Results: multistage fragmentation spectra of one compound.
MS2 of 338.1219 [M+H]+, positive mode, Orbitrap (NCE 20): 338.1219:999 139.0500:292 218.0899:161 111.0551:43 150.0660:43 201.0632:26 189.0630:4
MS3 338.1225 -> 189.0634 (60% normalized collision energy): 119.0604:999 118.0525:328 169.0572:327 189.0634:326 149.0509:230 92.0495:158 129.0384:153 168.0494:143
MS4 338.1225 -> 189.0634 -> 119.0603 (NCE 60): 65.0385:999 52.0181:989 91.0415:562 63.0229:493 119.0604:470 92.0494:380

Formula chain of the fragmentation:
C15H15F3N5O+ -(C7H7N3O)-> C8H8F3N2+ -(CHF3)-> C7H7N2+
formula	C15H14F3N5O
smiles	Nc1cccnc1C(=O)N1CCC(c2nccc(C(F)(F)F)n2)C1
